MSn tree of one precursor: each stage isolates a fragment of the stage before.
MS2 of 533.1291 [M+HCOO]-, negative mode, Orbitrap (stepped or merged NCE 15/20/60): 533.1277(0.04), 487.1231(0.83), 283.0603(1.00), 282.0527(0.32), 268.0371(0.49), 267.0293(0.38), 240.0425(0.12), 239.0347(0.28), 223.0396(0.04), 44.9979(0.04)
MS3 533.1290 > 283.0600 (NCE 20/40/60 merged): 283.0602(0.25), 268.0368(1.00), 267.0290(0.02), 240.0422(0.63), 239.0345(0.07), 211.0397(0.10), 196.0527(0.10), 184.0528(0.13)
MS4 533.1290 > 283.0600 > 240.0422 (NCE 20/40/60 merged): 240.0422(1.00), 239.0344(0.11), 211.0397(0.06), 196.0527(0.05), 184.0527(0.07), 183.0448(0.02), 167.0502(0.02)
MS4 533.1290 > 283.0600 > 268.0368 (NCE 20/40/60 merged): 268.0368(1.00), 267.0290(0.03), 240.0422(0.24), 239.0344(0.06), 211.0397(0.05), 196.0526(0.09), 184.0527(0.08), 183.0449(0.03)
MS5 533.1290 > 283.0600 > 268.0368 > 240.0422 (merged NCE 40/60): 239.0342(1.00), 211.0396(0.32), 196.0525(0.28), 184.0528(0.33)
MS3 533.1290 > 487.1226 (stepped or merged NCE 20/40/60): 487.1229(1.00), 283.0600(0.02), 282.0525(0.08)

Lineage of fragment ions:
C25H25O13- -(C9H14O8)-> C16H11O5- -(C2H3O)-> C14H8O4-
C25H25O13- -(C9H14O8)-> C16H11O5- -(CH3)-> C15H8O5- -(CO)-> C14H8O4-
C25H25O13- -(CH2O2)-> C24H23O11-
Question: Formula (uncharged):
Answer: C24H24O11
Question: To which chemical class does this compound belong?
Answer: Phenylpropanoids and polyketides > Isoflavonoids > Isoflavonoid O-glycosides
Question: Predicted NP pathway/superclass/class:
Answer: Shikimates and Phenylpropanoids > Isoflavonoids > Isoflavones
Question: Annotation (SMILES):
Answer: OC1C(Oc2cc3occ(-c4ccc(O)cc4)c(=O)c3cc2OC)OC(COC(C)=O)C(O)C1O
Question: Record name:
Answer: 6''-O-ACETYLGLYCITIN
